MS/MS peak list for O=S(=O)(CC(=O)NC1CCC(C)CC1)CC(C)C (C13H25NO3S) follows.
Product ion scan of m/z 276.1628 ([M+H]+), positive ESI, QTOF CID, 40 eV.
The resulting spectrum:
mass, rel. int.
69.072, 9
81.071, 4
88.969, 2
97.102, 100
105.997, 18
106.981, 5
108.996, 3
124.008, 4
163.042, 8
180.071, 10
CCS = 169.3
